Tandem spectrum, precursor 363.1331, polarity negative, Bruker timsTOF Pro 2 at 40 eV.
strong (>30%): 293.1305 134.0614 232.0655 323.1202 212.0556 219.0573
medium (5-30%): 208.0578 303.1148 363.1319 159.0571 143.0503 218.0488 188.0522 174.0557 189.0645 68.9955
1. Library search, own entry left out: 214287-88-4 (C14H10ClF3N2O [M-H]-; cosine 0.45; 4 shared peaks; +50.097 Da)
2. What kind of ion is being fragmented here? [M-H]-
3. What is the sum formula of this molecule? C19H19F3N2O2
4. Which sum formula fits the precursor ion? C19H18F3N2O2-
5. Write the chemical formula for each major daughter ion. 323.1202 C19H16FN2O2-; 303.1148 C19H15N2O2-; 293.1305 C18H17N2O2-; 232.0655 C12H9FN2O2-; 219.0573 C11H8FN2O2-; 208.0578 C11H8F2NO-; 143.0503 C10H7O-; 134.0614 C8H8NO-
6. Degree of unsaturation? 10
7. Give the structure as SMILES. O=C(NC(CCc1ccccc1)C(F)(F)F)c1cc(C2CC2)[nH]c(=O)c1
